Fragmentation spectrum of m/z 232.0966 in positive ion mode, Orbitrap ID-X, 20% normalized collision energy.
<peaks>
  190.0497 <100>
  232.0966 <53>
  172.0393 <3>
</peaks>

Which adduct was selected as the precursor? [M+H]+. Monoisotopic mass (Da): 231.0895. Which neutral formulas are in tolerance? C13H13NO3 (-1.0 ppm), C5H15ClFN5O2 (-2.2 ppm), C8H14ClN5O (+2.8 ppm), C8H13F4NO2 (+4.7 ppm), C8H16F3NOS (-5.0 ppm); 8 CHNOPSFCl formulas within 5 ppm. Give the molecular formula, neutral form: C13H13NO3. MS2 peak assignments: 190.0497 C10H8NO3+; 172.0393 C10H6NO2+. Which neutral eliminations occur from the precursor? C3H6 (propene) to 190.0497. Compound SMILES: CC(C)n1cc(C(=O)O)c2ccccc2c1=O.
